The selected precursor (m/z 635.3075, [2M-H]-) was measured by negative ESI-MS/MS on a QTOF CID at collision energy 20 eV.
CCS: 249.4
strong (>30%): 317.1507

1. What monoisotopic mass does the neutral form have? 318.1580
2. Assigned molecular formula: C17H22N2O4
3. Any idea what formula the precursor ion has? C34H43N4O8-
4. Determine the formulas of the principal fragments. 317.1507 C17H21N2O4-
5. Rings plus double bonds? 8
